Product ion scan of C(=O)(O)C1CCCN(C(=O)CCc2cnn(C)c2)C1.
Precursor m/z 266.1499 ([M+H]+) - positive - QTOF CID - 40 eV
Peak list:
84.082:40 "C5H10N+"|95.061:100 "C5H7N2+"|109.077:3 "C6H9N2+"|112.076:27 "C6H10NO+"|130.087:12 "C6H12NO2+"|137.072:8 "C7H9N2O+"
CCS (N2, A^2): 160.5
